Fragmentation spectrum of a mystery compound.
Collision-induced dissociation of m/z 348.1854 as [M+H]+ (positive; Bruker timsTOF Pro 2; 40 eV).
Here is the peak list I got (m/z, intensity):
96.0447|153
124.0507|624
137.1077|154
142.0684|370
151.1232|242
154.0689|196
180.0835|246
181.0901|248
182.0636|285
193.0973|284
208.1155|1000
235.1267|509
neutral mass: 347.1780
precursor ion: C17H26N5OS+
formula: C17H25N5OS
groups: amide, piperidine, thiazole
smiles: CCn1cc(C(=O)N2CCCCC2c2nc(C(C)(C)C)cs2)nn1
